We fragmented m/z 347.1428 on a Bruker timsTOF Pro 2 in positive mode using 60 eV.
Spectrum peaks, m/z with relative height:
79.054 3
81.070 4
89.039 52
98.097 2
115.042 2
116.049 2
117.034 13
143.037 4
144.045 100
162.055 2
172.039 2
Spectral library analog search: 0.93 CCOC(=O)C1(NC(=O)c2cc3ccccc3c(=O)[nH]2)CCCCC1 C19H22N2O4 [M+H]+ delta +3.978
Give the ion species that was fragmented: [M+H]+
Possible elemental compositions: C18H22N2O3S (+1.2 ppm), C15H20F2N2O5 (+4.3 ppm), C12H22ClF3N4O2 (-8.1 ppm), C15H23F5OS (-10.0 ppm); 78 CHNOPSFCl formulas within 10 ppm
Anyone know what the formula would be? C18H22N2O3S
Can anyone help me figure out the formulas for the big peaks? 144.045 C9H6NO+, 143.037 C9H5NO+, 81.070 C6H9+
What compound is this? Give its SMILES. CCS(=O)C1CCCCC1NC(=O)c1cc2ccccc2c(=O)[nH]1
Compound: N-[2-(ethanesulfinyl)cyclohexyl]-1-oxo-1,2-dihydroisoquinoline-3-carboxamide
